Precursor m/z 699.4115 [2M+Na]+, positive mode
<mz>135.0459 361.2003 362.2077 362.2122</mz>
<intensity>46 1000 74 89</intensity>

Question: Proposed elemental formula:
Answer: C20H26N4O
Question: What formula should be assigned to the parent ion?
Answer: C40H52N8NaO2+
Question: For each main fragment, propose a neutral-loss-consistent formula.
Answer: 361.2003 C20H26N4NaO+
Question: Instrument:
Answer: Bruker timsTOF Pro 2
Question: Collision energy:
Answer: 60 eV
Question: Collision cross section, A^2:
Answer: 268.2
